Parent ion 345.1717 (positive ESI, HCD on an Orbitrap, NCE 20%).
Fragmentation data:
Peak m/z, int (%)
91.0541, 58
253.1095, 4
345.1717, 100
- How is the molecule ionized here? [M+H]+
- Neutral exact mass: 344.1649
- So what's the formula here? C18H21FN4O2
- SMILES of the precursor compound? Cc1ncnc(N2CCN(C(=O)COCc3ccccc3)CC2)c1F
- So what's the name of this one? 2-(benzyloxy)-1-[4-(5-fluoro-6-methylpyrimidin-4-yl)piperazin-1-yl]ethan-1-one
